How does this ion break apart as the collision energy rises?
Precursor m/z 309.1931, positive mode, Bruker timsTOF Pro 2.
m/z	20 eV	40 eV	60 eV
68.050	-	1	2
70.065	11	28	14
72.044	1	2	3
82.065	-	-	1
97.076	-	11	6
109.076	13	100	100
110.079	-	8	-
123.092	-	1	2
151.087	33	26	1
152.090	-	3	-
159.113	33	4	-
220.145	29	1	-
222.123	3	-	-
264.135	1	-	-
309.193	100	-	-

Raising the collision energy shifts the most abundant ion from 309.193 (C15H25N4O3+) to 109.076 (C6H9N2+).
Adduct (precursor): [M+H]+
Annotate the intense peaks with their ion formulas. 220.145 C12H18N3O+; 159.113 C7H15N2O2+; 151.087 C8H11N2O+; 109.076 C6H9N2+; 97.076 C5H9N2+; 70.065 C4H8N+
State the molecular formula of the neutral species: C15H24N4O3
Identify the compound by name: 1-[3-(1,5-dimethyl-1H-pyrazol-4-yl)propanoyl]pyrrolidin-3-yl N,N-dimethylcarbamate
SMILES: Cc1c(CCC(=O)N2CCC(OC(=O)N(C)C)C2)cnn1C
